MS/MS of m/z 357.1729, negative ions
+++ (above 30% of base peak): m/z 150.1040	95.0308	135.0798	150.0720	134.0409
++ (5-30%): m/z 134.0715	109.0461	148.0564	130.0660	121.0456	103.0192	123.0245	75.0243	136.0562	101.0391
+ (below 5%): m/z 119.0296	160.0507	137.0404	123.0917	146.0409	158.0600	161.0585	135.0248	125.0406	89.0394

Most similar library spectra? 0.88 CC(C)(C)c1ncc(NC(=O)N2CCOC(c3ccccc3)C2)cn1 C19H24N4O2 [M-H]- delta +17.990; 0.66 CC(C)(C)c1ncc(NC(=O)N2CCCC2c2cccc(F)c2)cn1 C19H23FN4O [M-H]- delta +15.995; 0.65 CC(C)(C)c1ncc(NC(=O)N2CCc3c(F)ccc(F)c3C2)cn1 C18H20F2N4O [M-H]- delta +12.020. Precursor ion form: [M-H]-. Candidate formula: C19H23FN4O2. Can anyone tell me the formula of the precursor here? C19H22FN4O2-. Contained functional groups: urea; benzene ring; morpholine; pyrimidine; aryl fluoride. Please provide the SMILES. CC(C)(C)c1ncc(NC(=O)N2CCOC(c3cccc(F)c3)C2)cn1. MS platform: Bruker timsTOF Pro 2. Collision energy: 60 eV. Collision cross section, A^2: 196.9.
